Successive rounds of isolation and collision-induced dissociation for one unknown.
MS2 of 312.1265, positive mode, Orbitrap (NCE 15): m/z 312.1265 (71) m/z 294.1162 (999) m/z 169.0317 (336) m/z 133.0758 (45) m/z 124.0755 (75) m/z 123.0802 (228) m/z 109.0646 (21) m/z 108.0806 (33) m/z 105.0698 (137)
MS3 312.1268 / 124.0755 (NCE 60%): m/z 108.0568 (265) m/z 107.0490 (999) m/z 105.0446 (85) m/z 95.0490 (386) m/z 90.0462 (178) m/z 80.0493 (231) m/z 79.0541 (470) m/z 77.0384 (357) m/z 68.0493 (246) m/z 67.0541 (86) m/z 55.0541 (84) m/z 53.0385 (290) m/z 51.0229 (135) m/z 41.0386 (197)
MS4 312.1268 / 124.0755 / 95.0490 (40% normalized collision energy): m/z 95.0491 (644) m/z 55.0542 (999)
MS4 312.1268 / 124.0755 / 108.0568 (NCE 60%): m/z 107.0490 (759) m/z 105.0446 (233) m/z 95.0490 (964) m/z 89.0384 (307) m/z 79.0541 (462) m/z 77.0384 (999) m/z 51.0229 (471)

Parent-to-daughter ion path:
C15H22NO4S+, minus C8H12O3S gives C7H10NO+, minus CH3N gives C6H7O+
C15H22NO4S+, minus C8H12O3S gives C7H10NO+, minus H2N gives C7H8O+
{"adduct": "[M+H]+", "formula": "C15H21NO4S", "smiles": "c1cc(C)cc(S(=O)(=O)N2CCCC2CCC(=O)O)c1C"}
